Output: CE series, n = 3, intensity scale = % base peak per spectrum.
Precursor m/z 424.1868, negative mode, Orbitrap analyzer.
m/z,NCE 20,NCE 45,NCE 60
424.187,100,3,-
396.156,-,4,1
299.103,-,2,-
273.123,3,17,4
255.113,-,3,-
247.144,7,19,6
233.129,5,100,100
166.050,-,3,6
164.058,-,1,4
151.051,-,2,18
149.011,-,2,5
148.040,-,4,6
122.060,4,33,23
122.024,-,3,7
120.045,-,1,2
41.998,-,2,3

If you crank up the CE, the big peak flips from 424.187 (C23H26N3O5-) to 233.129 (C13H17N2O2-).
adduct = [M-H]-
fragments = 273.123 C15H17N2O3-; 247.144 C14H19N2O2-; 233.129 C13H17N2O2-; 151.051 C7H7N2O2-; 122.060 C7H8NO-
formula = C23H27N3O5
smiles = O=C(Cn1c2c(c(=O)n(C3CCCCC3)c1=O)CCC2)Nc1ccc2c(c1)OCCO2
